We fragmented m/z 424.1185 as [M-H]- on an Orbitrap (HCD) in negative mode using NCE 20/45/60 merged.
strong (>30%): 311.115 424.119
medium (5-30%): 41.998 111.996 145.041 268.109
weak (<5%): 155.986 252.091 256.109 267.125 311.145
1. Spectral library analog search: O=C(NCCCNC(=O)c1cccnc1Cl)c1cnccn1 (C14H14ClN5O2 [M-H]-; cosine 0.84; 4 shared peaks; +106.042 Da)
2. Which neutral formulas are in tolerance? C15H25Cl2F4N3O2 (-0.5 ppm), C21H20ClN5O3 (+0.7 ppm), C11H29ClN5O6PS (-1.6 ppm), C19H24F5NS2 (-3.0 ppm); 100 CHNOPSFCl formulas within 5 ppm
3. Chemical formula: C21H20ClN5O3
4. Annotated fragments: 311.115 C16H15N4O3-, 268.109 C15H14N3O2-, 145.041 C8H5N2O-, 111.996 C5H3ClN-, 41.998 CNO-
5. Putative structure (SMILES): O=C(NCC1CCCN(C(=O)c2n[nH]c3ccccc3c2=O)C1)c1ccncc1Cl
